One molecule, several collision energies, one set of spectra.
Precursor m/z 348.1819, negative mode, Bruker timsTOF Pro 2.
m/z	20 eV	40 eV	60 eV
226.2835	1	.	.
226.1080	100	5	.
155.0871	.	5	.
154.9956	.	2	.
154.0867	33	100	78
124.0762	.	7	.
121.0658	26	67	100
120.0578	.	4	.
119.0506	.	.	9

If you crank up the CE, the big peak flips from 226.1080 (C11H16NO4-) to 121.0658 (C8H9O-).
Adduct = [M-H]-
Fragments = 226.1080 C11H16NO4-, 154.0867 C8H12NO2-, 121.0658 C8H9O-
Formula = C19H27NO5
Smiles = Cc1cccc(OCCC(=O)N(CCC(=O)O)C2CCOCC2)c1C
